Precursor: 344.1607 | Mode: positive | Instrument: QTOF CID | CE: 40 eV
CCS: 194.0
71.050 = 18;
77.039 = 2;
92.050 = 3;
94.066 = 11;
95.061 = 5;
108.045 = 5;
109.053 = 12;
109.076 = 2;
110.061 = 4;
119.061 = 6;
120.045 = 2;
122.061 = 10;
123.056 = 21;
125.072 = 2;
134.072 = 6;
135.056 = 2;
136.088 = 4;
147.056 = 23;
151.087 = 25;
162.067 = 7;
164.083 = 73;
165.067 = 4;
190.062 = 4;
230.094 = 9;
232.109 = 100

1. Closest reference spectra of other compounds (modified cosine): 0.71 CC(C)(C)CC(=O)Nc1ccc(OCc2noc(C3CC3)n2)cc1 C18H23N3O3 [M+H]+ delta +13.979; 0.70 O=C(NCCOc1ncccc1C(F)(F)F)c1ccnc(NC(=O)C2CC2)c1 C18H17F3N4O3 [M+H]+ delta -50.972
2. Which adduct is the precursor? [M+H]+
3. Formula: C18H21N3O4
4. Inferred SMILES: O=C(CC1CCCO1)Nc1ccc(OCc2noc(C3CC3)n2)cc1
